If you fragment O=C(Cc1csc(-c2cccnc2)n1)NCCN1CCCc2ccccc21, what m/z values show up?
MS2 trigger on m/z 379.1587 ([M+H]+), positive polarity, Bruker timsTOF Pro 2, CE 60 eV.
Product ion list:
high [> 30 %]: m/z 175.033 [C9H7N2S+], 202.044 [C10H8N3S+]
mid [5–30 %]: m/z 70.995, 105.046, 132.082 [C9H10N+], 177.031, 203.028 [C10H7N2OS+], 246.070 [C12H12N3OS+]
low [≤ 5 %]: m/z 204.037 [C10H8N2OS+]
